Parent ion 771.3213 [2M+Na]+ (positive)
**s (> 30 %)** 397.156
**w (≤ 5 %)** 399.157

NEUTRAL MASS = 374.1664
FORMULA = C20H26N2O3S
FRAGMENTS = 397.156 C20H26N2NaO3S+
RDBE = 9
INSTRUMENT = Bruker timsTOF Pro 2
COLLISION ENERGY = 40 eV
CCS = 271.6
